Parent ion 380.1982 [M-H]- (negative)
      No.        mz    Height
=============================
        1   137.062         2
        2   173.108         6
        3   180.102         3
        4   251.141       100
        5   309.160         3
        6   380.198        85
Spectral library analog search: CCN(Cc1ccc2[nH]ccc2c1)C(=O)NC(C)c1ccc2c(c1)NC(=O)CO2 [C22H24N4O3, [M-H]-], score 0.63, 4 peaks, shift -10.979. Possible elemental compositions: C22H27N3O3 (+0.6 ppm), C20H29F2N3S (+1.2 ppm), C17H30F3N3OS (-1.8 ppm), C18H31F3NO2P (+2.7 ppm), C17H33F2N3S2 (-7.7 ppm); 50 CHNOPSFCl formulas within 10 ppm. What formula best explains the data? C22H27N3O3. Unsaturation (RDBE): 11. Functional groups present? methoxy, urea, benzene ring, indole. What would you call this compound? 1-[1-(3,4-dimethoxyphenyl)ethyl]-3-ethyl-3-[(1H-indol-5-yl)methyl]urea. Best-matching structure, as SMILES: CCN(Cc1ccc2[nH]ccc2c1)C(=O)NC(C)c1ccc(OC)c(OC)c1. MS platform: Bruker timsTOF Pro 2. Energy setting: 20 eV. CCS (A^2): 191.1.
